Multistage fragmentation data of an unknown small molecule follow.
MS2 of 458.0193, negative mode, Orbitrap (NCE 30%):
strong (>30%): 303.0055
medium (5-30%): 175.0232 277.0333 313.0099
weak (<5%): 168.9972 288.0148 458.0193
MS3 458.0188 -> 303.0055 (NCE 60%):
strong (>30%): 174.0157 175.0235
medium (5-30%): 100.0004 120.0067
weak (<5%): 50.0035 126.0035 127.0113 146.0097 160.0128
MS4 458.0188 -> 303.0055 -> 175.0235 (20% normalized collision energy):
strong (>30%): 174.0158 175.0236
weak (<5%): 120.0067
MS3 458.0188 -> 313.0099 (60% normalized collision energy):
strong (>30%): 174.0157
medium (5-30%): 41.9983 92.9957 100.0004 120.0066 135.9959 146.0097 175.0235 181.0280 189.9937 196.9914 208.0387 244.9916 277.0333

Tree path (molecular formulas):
C18H10Cl2F4N5O- -(C7H6ClNO)-> C11H4ClF4N4- -(C6H2ClF)-> C5H2F3N4-
Adduct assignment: [M-H]-
What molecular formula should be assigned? C18H11Cl2F4N5O
Translate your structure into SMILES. O=C(NC(=Nc1cc(C(F)(F)F)[nH]n1)Nc1cc(F)cc(Cl)c1)c1cccc(Cl)c1
Name: Parimifasor
